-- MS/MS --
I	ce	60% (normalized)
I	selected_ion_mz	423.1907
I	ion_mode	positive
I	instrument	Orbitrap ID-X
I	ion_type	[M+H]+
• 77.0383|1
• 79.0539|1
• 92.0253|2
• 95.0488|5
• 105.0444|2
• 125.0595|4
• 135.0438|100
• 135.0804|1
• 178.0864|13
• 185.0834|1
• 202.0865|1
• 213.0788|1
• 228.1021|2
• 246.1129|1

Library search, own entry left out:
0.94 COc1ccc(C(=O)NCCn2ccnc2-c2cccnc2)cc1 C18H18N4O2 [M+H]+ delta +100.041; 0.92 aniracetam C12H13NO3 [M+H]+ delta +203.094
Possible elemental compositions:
C24H26N2O5 (-1.8 ppm), C13H31FN4O8S (-2.9 ppm), C13H27F4N6O3P (+3.8 ppm), C12H23F5N8O3 (+5.0 ppm); 71 CHNOPSFCl formulas within 5 ppm
What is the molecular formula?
C24H26N2O5
Do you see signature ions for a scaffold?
135.0438 = methylenedioxybenzyl or methoxybenzoyl
Which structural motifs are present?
amide, methoxy, benzene ring
Which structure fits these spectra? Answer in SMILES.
COc1ccc(C(=O)N2CCn3cccc3C2c2cc(OC)c(OC)c(OC)c2)cc1
